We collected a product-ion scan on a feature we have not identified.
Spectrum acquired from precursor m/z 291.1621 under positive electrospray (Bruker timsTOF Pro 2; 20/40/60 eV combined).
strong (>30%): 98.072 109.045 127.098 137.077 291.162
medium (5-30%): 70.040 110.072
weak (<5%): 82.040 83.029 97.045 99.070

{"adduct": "[M+H]+", "formula": "C15H19FN4O", "smiles": "CCn1cnnc1CNC(=O)C(C)(C)c1ccc(F)cc1"}
